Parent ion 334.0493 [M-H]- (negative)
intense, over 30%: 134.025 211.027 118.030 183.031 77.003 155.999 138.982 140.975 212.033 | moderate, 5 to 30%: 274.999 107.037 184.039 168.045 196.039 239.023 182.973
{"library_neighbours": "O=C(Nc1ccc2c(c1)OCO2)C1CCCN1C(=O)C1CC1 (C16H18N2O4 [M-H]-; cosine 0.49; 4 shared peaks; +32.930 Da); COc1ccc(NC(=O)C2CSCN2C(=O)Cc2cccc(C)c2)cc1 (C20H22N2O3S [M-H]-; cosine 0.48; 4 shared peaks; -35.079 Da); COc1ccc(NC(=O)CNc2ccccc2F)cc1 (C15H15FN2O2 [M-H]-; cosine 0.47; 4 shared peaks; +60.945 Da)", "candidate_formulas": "C16H14ClNO5 (+1.6 ppm), C13H18ClNO5S (-8.5 ppm), C11H12ClF2N5O3 (-9.2 ppm); 92 CHNOPSFCl formulas within 10 ppm", "formula": "C16H14ClNO5", "smiles": "COc1cc(C(=O)Nc2ccc3c(c2)OCO3)cc(Cl)c1OC", "instrument": "Bruker timsTOF Pro 2", "collision_energy": "60 eV", "ccs": "180.8"}
